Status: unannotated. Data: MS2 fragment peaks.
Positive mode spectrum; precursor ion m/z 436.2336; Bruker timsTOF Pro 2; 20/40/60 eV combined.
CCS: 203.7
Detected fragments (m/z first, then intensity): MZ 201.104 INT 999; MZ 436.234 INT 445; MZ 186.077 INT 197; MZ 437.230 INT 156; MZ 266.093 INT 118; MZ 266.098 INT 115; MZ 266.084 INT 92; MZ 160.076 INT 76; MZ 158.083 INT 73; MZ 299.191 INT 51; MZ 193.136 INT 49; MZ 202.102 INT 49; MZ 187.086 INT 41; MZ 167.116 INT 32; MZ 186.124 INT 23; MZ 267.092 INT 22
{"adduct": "[M+Na]+", "neutral_mass": "413.2427", "fragments": "201.104 C12H13N2O+; 187.086 C11H11N2O+; 158.083 C10H10N2+", "formula": "C22H31N5O3", "smiles": "COc1cccc(C(NC(=O)N2CCN(CC3CCCO3)CC2)c2nccn2C)c1", "name": "N-[(3-methoxyphenyl)(1-methyl-1H-imidazol-2-yl)methyl]-4-[(oxolan-2-yl)methyl]piperazine-1-carboxamide"}
